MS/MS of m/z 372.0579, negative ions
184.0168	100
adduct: [M-H]-
candidate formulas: C18H16ClN3O2S (0.0 ppm), C17H16N3O3PS (+0.5 ppm), C16H18ClFNO4P (+1.5 ppm), C16H21ClNO3PS (-4.4 ppm), C13H10F3N5O5 (+4.8 ppm); 77 CHNOPSFCl formulas within 5 ppm
formula: C18H16ClN3O2S
groups: amide; methoxy; benzene ring; pyridine; thiazole; aryl chloride
smiles: n1ccccc1-c1csc(CCNC(=O)c2cc(Cl)cc(OC)c2)n1
instrument: Orbitrap ID-X
collision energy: 20% (normalized)
